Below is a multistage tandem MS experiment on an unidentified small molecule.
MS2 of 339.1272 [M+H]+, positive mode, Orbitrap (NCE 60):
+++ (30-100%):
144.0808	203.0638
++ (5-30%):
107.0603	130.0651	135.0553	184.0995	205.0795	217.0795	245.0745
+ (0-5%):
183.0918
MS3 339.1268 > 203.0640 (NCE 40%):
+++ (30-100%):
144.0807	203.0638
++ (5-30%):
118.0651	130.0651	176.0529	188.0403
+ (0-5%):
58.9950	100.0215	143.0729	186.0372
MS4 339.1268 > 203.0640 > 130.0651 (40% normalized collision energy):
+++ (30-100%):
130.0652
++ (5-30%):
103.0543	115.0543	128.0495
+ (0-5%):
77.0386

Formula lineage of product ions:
C18H19N4OS+ -(C7H8N2O)-> C11H11N2S+
{"formula": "C18H18N4OS", "smiles": "n1(-c2ccccc2)c(SCC(=O)Nc2ccccn2)nc(C)c1C"}
